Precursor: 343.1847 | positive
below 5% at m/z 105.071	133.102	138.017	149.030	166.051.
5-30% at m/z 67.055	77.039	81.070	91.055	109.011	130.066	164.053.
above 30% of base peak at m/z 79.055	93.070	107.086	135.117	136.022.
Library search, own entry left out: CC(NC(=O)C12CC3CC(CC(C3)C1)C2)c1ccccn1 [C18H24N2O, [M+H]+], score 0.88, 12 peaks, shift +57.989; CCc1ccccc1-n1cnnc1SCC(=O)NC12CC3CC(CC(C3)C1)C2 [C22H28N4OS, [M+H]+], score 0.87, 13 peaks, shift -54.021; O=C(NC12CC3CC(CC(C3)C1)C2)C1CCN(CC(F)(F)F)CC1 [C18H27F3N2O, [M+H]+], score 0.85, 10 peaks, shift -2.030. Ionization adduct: [M+H]+. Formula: C20H26N2OS. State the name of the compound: N-(adamantan-1-yl)-2-(3,4-dihydro-2H-1,4-benzothiazin-4-yl)acetamide. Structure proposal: O=C(CN1CCSc2ccccc21)NC12CC3CC(CC(C3)C1)C2. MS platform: Bruker timsTOF Pro 2. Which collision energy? 60 eV. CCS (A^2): 189.3.
